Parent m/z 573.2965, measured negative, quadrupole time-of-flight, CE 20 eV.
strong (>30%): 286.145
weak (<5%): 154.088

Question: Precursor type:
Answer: [2M-H]-
Question: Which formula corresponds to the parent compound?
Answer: C17H21NO3
Question: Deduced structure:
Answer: Cc1ccccc1CC(=O)N1CCC2(CC1)CC2C(=O)O
